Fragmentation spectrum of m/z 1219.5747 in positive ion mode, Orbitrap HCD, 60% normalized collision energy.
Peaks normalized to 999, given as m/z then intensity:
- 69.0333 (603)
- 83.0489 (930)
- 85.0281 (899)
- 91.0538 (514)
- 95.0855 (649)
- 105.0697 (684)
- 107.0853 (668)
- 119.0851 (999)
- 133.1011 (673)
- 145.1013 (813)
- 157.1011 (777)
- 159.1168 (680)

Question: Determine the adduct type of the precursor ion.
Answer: [M+H-H2O]+
Question: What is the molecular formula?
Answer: C58H92O28
Question: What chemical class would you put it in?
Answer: Terpene glycosides
Question: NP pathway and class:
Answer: Terpenoids > Triterpenoids > Oleanane triterpenoids
Question: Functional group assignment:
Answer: carboxylic acid, ester, alcohol, glycoside
Question: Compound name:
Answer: Butyroside C
Question: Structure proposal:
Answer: CC1OC(OC2C(O)COC(OC3C(C)OC(OC4C(OC(=O)C56CCC(C)(C)CC5C5=CCC7C8(C)CC(O)C(OC9OC(C(=O)O)C(O)C(O)C9O)C(C)(CO)C8C(O)CC7(C)C5(C)CC6)OCC(O)C4O)C(O)C3O)C2O)C(O)C(O)C1O
Question: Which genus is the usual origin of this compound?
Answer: Mimusops
